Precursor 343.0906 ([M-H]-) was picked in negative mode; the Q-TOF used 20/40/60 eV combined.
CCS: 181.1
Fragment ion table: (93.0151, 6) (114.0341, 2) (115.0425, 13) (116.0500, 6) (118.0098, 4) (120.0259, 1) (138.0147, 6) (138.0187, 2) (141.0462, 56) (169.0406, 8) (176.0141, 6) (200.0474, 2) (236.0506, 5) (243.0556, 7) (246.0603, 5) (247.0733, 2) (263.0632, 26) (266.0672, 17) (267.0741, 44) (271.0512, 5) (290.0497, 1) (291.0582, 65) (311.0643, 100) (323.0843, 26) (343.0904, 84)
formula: C18H14F2N2O3
smiles: COC(=O)C(NC(=O)c1cccc2[nH]ccc12)c1ccc(F)cc1F
